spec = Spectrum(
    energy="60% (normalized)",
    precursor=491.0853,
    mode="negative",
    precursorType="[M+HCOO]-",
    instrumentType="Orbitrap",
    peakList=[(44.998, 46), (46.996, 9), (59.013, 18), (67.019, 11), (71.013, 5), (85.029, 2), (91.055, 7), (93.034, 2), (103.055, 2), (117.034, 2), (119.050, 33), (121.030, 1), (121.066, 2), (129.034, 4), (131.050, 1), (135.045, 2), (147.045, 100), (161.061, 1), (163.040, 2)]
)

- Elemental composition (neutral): C18H22O11S
- What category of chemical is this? Organooxygen compounds / Carbohydrates and carbohydrate conjugates
- Output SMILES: CSC(=O)OCC1=CC2OC(=O)C3=COC(OC4OC(CO)C(O)C(O)C4O)C1C32
- Compound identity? Paederoside
- Taxa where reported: Paederia scandens, Paederia foetida and 2 more
